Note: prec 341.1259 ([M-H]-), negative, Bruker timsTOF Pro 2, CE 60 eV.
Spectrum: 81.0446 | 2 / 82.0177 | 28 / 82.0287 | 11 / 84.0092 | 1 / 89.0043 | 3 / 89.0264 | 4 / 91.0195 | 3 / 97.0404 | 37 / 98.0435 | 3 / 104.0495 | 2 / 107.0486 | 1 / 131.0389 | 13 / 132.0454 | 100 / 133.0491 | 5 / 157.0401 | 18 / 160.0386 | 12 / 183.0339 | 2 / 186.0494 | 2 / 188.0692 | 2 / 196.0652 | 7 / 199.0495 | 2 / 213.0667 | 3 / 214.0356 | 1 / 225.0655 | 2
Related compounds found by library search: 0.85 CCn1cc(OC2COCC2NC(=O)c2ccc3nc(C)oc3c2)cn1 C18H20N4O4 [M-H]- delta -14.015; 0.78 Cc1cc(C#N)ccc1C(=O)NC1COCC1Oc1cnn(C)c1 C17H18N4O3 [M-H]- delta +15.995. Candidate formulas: C17H18N4O4 (+1.1 ppm), C15H23FN4S2 (-4.8 ppm), C18H19FN4S (+5.1 ppm), C7H19ClF4N8O (+7.4 ppm), C13H24ClFN2O5 (-7.6 ppm); 66 CHNOPSFCl formulas within 10 ppm. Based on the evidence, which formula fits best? C17H18N4O4. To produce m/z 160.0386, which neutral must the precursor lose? C8H11N3O2. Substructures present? amide, benzene ring, pyrazole. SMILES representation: Cc1nc2ccc(C(=O)NC3COCC3Oc3cnn(C)c3)cc2o1.
